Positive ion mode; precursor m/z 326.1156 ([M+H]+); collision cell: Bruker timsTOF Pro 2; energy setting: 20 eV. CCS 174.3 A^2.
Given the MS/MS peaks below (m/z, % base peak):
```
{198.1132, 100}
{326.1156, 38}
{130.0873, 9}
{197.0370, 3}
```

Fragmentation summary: 198.1132 C10H16NO3+; 130.0873 C6H12NO2+. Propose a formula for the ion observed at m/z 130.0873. C6H12NO2+. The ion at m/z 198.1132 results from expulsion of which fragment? C6H5ClO. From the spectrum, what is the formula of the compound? C16H20ClNO4. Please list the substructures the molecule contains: carboxylic acid, amide, benzene ring, pyrrolidine, aryl chloride. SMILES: CC1(C(=O)O)CCN(C(=O)CCCOc2ccccc2Cl)C1. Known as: 1-[4-(2-chlorophenoxy)butanoyl]-3-methylpyrrolidine-3-carboxylic acid.
